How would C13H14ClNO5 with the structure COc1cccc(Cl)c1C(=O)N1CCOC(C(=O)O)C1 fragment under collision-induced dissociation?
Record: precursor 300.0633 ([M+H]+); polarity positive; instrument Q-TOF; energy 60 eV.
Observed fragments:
75.024 11
77.039 4
97.992 6
111.000 25
125.987 100
138.997 7
153.982 39
169.005 27
CCS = 157.3
